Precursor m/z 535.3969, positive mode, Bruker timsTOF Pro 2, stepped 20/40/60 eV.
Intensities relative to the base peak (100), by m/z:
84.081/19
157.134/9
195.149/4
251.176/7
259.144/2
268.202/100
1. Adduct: [2M+H]+
2. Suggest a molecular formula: C14H25N3O2
3. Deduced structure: CCC(=O)N1CCCN(C(=O)C2(N)CCCC2)CC1
